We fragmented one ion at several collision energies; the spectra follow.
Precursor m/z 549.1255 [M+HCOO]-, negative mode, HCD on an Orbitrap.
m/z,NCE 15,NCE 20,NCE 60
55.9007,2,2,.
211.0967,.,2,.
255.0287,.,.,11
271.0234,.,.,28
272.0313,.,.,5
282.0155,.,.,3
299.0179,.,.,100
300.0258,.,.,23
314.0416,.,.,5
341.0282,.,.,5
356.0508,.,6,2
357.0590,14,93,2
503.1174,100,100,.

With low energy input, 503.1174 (C24H23O12-) is the prominent product ion; with high energy input, 299.0179 (C15H7O7-) is.
Question: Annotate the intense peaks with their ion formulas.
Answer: 503.1174 C24H23O12-; 300.0258 C15H8O7-; 299.0179 C15H7O7-; 271.0234 C14H7O6-
Question: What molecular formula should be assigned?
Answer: C24H24O12
Question: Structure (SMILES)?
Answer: COc1cc(O)c2c(=O)c(OC3OC(C)C(O)C(O)C3O)c(-c3ccc(O)cc3)oc2c1OC(C)=O
